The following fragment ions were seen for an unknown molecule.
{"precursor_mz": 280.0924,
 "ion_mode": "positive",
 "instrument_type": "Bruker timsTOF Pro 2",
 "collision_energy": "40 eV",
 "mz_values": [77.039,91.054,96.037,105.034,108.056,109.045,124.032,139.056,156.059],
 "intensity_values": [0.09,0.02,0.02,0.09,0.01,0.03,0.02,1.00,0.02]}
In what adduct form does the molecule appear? [M+H]+. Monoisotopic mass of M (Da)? 279.0842. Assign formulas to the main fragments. 139.056 C8H8FO+; 105.034 C7H5O+; 77.039 C6H5+. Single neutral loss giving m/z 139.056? C5H7N3S. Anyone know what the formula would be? C13H14FN3OS. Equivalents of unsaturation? 8. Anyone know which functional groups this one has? methoxy; aniline nitrogen; thioether; benzene ring; pyrimidine; aryl fluoride. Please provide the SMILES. COc1ccc(CSc2nc(C)cc(N)n2)cc1F.
